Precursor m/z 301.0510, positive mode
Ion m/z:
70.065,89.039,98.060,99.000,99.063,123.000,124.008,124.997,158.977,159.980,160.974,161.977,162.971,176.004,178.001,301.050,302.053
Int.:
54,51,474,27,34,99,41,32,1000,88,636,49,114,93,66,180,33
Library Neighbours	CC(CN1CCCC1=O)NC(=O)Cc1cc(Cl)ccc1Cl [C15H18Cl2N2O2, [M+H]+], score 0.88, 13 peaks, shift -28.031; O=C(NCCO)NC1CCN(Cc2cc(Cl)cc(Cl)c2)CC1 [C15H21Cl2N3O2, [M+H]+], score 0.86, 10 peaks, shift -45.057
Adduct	[M+H]+
Candidate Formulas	C13H14Cl2N2O2 (+1.6 ppm), C12H14ClN2O3P (+2.2 ppm), C11H10ClFN4O3 (+3.9 ppm), C9H14F2N2O3S2 (+7.8 ppm); 69 CHNOPSFCl formulas within 10 ppm
Formula	C13H14Cl2N2O2
Precursor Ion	C13H15Cl2N2O2+
Fragments	176.004 C7H8Cl2N+; 158.977 C7H5Cl2+; 124.008 C7H5Cl+; 123.000 C7H4Cl+; 98.060 C5H8NO+; 89.039 C7H5+; 70.065 C4H8N+
Smiles	O=C1CCCC(C(=O)NCc2ccc(Cl)cc2Cl)N1
Instrument	Bruker timsTOF Pro 2
Collision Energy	20/40/60 eV combined
Ccs	173.4
